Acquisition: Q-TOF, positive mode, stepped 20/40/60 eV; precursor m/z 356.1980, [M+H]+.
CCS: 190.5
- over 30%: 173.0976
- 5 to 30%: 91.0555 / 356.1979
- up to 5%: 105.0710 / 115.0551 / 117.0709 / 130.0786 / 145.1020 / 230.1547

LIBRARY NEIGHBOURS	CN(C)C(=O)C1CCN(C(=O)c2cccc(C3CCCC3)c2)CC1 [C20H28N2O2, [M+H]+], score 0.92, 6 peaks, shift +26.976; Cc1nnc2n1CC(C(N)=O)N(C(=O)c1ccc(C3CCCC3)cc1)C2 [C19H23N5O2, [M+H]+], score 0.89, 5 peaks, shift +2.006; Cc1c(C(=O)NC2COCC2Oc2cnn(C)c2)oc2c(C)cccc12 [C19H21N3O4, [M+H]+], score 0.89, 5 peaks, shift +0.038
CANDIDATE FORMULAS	C19H30ClNO3 (-2.0 ppm), C11H27FN7O3P (+2.9 ppm), C20H25N3O3 (+3.2 ppm), C18H22FN7 (-3.8 ppm), C12H29N5O5S (+5.0 ppm); 42 CHNOPSFCl formulas within 10 ppm
FORMULA	C20H25N3O3
FRAGMENTS	173.0976 C12H13O+, 117.0709 C9H9+, 91.0555 C7H7+
DIAGNOSTIC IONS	91.0555 = benzyl/tropylium
SMILES	Cc1nnc(C2CN(C(=O)c3ccc(C4CCCC4)cc3)CC(C)O2)o1
